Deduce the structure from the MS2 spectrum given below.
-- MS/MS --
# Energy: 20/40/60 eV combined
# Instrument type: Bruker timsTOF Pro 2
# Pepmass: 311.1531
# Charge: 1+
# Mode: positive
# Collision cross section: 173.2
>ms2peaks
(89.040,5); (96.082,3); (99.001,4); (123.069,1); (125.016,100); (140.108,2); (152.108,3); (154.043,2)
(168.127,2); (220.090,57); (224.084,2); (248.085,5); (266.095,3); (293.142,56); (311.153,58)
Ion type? [M+H]+
Calculate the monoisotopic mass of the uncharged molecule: 310.1448
Formula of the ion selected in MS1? C16H24ClN2O2+
Main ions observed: 293.142 C16H22ClN2O+; 248.085 C14H15ClNO+; 220.090 C13H15ClN+; 125.016 C7H6Cl+; 89.040 C7H5+
Fragment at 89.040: C7H5+
Identify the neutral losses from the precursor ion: H2O (water) to 293.142
Which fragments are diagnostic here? 125.016 = chlorobenzyl
Based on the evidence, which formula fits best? C16H23ClN2O2
What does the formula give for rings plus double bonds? 6
Substructures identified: amide; alcohol; tertiary amine; benzene ring; piperidine; aryl chloride
Inferred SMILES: CN(C)C(=O)CC1(O)CCCN(Cc2cccc(Cl)c2)C1
